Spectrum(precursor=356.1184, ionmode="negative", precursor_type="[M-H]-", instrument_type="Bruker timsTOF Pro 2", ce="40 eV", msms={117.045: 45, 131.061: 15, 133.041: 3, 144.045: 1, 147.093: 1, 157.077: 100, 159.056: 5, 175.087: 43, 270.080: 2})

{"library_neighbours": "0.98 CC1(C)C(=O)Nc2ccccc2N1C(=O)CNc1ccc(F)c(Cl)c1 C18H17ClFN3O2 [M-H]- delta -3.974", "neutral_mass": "357.1244", "candidate_formulas": "C16H23NO6S (+3.0 ppm), C11H25Cl2N7S (-3.5 ppm), C19H20ClN3O2 (+3.6 ppm), C11H17FN9O2P (+8.4 ppm); 73 CHNOPSFCl formulas within 10 ppm", "formula": "C19H20ClN3O2", "fragments": "175.087 C10H11N2O-; 159.056 C9H7N2O-; 157.077 C10H9N2-; 131.061 C8H7N2-; 117.045 C7H5N2-", "smiles": "Cc1c(Cl)cccc1NCC(=O)N1c2ccccc2NC(=O)C1(C)C"}
